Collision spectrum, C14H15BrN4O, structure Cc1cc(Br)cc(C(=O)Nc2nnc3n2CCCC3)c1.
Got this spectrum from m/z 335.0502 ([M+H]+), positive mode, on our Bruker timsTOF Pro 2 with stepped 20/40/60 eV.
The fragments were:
89.0390:10[C7H5+] 90.0469:21[C7H6+] 168.9650:60[C7H6Br+] 196.9600:81[C8H6BrO+] 317.0402:5[C14H14BrN4+] 335.0506:100[C14H16BrN4O+]
Ion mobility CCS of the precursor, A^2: 174.7
